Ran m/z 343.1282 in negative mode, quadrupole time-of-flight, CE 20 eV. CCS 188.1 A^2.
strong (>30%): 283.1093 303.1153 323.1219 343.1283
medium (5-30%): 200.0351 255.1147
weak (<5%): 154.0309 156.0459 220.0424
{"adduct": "[M-H]-", "precursor_ion": "C16H18F3N2O3-", "formula": "C16H19F3N2O3", "rdbe": "7", "groups": "ester, amide, secondary amine, benzene ring, piperidine, trifluoromethyl", "smiles": "O(C(=O)c1ccc(NC(=O)CCC(F)(F)F)cc1)C1CCNCC1"}
